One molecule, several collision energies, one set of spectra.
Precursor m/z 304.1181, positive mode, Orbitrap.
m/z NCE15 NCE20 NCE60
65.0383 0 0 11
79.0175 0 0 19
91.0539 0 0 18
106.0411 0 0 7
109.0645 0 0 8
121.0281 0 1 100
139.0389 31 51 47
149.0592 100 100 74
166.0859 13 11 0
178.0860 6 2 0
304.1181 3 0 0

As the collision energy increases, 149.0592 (C9H9O2+) gives way to 121.0281 (C7H5O2+) as the dominant ion.
Q: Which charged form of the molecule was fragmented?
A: [M+H]+
Q: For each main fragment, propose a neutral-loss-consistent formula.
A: 166.0859 C9H12NO2+; 149.0592 C9H9O2+; 139.0389 C7H7O3+; 121.0281 C7H5O2+; 91.0539 C7H7+; 79.0175 C5H3O+; 65.0383 C5H5+
Q: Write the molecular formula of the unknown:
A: C16H17NO5
Q: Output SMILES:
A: COc1ccc(C)cc1C(=O)NCc1cc(C(=O)O)c(C)o1
